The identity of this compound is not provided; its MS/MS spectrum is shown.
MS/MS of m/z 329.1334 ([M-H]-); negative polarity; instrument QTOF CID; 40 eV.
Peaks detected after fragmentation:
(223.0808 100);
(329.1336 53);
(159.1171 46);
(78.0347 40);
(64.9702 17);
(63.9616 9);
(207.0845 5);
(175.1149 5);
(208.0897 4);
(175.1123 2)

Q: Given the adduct [M-H]-, what is the neutral mass? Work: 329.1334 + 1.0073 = 330.1407 Da.
A 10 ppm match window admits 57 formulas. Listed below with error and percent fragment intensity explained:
C9H24FN6O2PS +1.1 ppm, 100%
C18H22N2O2S +1.4 ppm, 100%
C8H20F2N8O2S +2.7 ppm, 100%
Parsimony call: C18H22N2O2S (+1.4 ppm, RDBE 9) beats C8H20F2N8O2S, which covers the fragments equally but needs more heteroatom kinds.
Going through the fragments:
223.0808 C12H15O2S-, loss of C6H6N2
207.0845 C12H15OS-, loss of C6H6N2O
159.1171 C12H15-, loss of C6H6N2O2S
78.0347 C5H4N-, loss of C13H17NO2S
64.9702 HO2S-, loss of C18H20N2
63.9616 O2S-, loss of C18H21N2
Final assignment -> 4-cyclohexyl-N-[(pyridin-4-yl)methyl]benzene-1-sulfonamide, C18H22N2O2S, O=S(=O)(NCc1ccncc1)c1ccc(C2CCCCC2)cc1
